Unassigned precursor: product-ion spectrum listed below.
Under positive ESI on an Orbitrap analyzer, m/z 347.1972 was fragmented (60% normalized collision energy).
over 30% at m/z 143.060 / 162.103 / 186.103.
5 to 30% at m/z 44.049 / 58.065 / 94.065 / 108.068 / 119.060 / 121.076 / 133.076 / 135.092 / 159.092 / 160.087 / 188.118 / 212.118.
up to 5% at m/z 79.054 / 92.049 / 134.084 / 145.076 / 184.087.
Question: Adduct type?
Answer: [M+H]+
Question: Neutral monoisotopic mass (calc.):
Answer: 346.1906
Question: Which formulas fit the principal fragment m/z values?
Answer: 186.103 C11H12N3+, 162.103 C9H12N3+, 143.060 C9H7N2+, 58.065 C3H8N+, 44.049 C2H6N+
Question: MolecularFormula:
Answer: C20H22N6
Question: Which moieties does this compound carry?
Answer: aniline nitrogen, benzene ring, piperazine
Question: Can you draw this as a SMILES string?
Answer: n1c(N2CCN(c3ccc(C4CC4)nn3)CC2)c(C)nc2ccccc12
Question: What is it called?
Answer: 2-[4-(6-Cyclopropylpyridazin-3-yl)piperazin-1-yl]-3-methylquinoxaline
